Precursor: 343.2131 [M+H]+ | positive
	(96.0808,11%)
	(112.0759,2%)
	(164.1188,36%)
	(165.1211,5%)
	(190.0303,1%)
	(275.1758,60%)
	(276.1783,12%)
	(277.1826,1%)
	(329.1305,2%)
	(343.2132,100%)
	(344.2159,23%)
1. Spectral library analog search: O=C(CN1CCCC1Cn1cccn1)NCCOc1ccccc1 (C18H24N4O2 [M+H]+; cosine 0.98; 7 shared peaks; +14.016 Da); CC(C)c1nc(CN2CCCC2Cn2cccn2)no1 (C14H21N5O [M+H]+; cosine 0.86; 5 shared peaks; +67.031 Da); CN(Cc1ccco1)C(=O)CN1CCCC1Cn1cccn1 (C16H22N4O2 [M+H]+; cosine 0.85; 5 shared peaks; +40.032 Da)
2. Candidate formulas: C19H26N4O2 (+0.7 ppm), C15H31FO7 (+1.3 ppm), C18H31ClN2O2 (-4.6 ppm), C19H31FO2S (+8.6 ppm), C11H27FN6O5 (+9.1 ppm); 33 CHNOPSFCl formulas within 10 ppm
3. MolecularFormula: C19H26N4O2
4. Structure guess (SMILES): COc1ccc(CCNC(=O)CN2CCCC2Cn2cccn2)cc1
5. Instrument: Bruker timsTOF Pro 2
6. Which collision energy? 20 eV
7. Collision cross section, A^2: 177.7
